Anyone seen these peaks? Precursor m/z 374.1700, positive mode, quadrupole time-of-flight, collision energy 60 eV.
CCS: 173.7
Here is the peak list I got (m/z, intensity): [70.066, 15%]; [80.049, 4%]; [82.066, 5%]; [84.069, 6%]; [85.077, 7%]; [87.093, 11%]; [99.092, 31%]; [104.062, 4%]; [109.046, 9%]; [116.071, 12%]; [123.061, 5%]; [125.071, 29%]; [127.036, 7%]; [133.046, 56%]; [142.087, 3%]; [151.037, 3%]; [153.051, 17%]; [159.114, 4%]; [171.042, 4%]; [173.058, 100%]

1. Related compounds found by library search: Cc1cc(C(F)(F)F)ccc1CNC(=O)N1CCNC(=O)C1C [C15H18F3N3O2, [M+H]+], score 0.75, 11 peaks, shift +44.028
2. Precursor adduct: [M+H]+
3. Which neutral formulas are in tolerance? C13H28ClN3O7 (+3.1 ppm), C17H22F3N3O3 (+3.7 ppm), C12H23N9O3S (-4.6 ppm), C11H24FN5O8 (+4.9 ppm), C16H30ClF2NO2S (-7.1 ppm); 74 CHNOPSFCl formulas within 10 ppm
4. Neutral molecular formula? C17H22F3N3O3
5. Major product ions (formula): 173.058 C9H8F3+, 153.051 C9H7F2+, 125.071 C6H9N2O+, 116.071 C5H10NO2+, 99.092 C5H11N2+, 87.093 C4H11N2+, 85.077 C4H9N2+, 70.066 C4H8N+
6. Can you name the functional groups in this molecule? amide, methoxy, urea, benzene ring, piperazine, trifluoromethyl
7. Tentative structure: c1(CNC(=O)N2CCN(C(=O)COC)CC2)ccc(C(F)(F)F)cc1C
